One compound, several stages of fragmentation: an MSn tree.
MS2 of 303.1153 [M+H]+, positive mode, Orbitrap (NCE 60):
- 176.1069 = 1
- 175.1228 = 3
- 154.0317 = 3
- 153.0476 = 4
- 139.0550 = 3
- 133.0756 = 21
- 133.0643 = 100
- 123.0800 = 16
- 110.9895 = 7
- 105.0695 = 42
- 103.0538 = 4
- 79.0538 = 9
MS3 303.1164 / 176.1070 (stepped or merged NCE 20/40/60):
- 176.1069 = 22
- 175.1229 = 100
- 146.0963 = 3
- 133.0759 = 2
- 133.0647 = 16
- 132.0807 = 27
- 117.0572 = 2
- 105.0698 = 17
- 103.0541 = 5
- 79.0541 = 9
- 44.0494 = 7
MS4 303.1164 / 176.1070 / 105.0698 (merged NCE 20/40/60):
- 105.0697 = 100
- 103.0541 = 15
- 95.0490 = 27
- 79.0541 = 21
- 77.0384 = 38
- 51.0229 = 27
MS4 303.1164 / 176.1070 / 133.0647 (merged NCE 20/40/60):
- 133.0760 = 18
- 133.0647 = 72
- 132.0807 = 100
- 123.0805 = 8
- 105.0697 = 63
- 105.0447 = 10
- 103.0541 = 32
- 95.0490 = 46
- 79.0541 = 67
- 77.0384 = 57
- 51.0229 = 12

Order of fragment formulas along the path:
C16H19N2O2S+, minus C5H5NOS gives C11H14NO+, minus C3H5NO gives C8H9+
C16H19N2O2S+, minus C5H5NOS gives C11H14NO+, minus C2H5N gives C9H9O+
Formula: C16H18N2O2S
Smiles: Cc1ccc(C(=O)NCCNC(=O)c2cccs2)cc1C
Name: N-(2-{[(3,4-dimethylphenyl)carbonyl]amino}ethyl)thiophene-2-carboxamide
